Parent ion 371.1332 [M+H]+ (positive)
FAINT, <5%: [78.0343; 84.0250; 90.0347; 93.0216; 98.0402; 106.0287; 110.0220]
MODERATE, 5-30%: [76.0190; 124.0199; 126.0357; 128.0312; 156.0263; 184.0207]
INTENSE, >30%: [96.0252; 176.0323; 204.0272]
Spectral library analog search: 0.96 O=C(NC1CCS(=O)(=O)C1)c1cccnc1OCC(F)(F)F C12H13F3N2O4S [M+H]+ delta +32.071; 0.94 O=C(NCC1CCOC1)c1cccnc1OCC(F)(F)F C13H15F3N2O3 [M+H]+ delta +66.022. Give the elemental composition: C16H17F3N4O3. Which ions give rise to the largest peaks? 204.0272 C8H5F3NO2+; 184.0207 C8H4F2NO2+; 176.0323 C7H5F3NO+; 106.0287 C6H4NO+. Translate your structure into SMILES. Cc1noc(C2CCN(C(=O)c3cccnc3OCC(F)(F)F)CC2)n1. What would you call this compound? 3-[4-(3-methyl-1,2,4-oxadiazol-5-yl)piperidine-1-carbonyl]-2-(2,2,2-trifluoroethoxy)pyridine. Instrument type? Bruker timsTOF Pro 2. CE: 60 eV. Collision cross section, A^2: 180.5.
